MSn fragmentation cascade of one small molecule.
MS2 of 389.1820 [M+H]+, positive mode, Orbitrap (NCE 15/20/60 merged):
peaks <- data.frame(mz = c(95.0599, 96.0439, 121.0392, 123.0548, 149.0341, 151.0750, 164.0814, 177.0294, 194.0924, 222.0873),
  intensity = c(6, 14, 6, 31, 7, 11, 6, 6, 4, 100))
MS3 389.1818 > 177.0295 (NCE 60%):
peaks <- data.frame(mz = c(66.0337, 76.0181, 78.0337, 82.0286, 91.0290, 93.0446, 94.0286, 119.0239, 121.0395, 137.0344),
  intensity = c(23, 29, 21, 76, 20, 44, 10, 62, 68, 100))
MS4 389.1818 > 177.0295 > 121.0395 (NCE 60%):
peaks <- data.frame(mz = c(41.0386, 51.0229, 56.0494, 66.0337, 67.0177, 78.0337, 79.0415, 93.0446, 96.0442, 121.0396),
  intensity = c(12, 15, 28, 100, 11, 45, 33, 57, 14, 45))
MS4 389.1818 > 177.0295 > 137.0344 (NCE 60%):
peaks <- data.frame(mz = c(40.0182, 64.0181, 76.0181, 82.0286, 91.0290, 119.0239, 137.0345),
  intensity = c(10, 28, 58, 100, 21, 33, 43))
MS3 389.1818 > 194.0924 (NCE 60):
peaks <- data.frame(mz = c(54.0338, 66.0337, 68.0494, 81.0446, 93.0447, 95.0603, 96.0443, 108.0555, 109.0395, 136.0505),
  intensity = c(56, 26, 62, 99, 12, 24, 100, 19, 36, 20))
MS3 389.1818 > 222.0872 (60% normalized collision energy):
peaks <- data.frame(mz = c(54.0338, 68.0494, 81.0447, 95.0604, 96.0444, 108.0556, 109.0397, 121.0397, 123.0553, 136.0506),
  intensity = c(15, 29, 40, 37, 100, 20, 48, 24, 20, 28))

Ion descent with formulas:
C19H25N4O5+ -(C11H20N2O2)-> C8H5N2O3+ -(C2O2)-> C6H5N2O+
C19H25N4O5+ -(C11H20N2O2)-> C8H5N2O3+ -(C2O)-> C6H5N2O2+
C19H25N4O5+ -(C10H13NO3)-> C9H12N3O2+
C19H25N4O5+ -(C9H13NO2)-> C10H12N3O3+
formula	C19H24N4O5
name	N-[(3,5-DIMETHOXYPHENYL)METHYL]-2-({5-[(ETHYLCARBAMOYL)AMINO]PYRIDIN-2-YL}OXY)ACETAMIDE
smiles	CCNC(=O)Nc1ccc(OCC(=O)NCc2cc(OC)cc(OC)c2)nc1
